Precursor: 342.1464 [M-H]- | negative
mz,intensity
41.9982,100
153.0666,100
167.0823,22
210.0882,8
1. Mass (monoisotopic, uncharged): 343.1532
2. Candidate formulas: C10H23ClFN7O3 (+0.5 ppm), C18H21N3O4 (+1.4 ppm), C12H22N7O3P (+4.4 ppm), C16H26FN3S2 (-4.5 ppm); 23 CHNOPSFCl formulas within 5 ppm
3. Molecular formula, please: C18H21N3O4
4. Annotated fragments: 167.0823 C8H11N2O2-, 153.0666 C7H9N2O2-, 41.9982 CNO-
5. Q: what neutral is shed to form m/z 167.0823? C10H9NO2
6. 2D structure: O=C(CN1C(=O)NC2(CCCC2)C1=O)NC1c2ccccc2CC1O
7. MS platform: Orbitrap ID-X
8. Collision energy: NCE 60%
